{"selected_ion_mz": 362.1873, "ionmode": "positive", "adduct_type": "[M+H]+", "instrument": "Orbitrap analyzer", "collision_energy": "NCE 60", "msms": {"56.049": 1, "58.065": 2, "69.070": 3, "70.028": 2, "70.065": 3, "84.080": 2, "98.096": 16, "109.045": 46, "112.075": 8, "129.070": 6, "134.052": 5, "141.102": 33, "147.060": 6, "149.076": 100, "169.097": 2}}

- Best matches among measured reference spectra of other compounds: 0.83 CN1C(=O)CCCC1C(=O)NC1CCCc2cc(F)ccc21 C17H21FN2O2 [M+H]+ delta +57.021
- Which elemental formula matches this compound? C19H24FN3O3
- Compound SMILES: CCC1(CC)NC(=O)N(CC(=O)NC2CCCc3ccc(F)cc32)C1=O
